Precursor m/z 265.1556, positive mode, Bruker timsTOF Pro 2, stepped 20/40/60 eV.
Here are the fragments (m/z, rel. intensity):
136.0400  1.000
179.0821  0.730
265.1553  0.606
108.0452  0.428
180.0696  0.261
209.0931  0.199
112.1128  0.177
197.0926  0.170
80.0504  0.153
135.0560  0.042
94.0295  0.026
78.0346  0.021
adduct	[M+H]+
formula	C14H20N2O3
rdbe	6
smiles	CC(C)C1CN(C(=O)c2ncoc2C2CC2)CCO1
name	4-(5-cyclopropyl-1,3-oxazole-4-carbonyl)-2-(propan-2-yl)morpholine
